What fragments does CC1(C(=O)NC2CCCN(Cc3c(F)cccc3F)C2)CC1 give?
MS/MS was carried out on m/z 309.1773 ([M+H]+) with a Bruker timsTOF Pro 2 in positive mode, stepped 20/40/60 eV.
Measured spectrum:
- 83.0496 | 5 <C5H7O+>
- 101.0206 | 3
- 107.0299 | 2
- 127.0363 | 100 <C7H5F2+>
- 166.1235 | 8 <C10H16NO+>
- 210.1096 | 43 <C12H14F2N+>
- 309.1779 | 84 <C17H23F2N2O+>
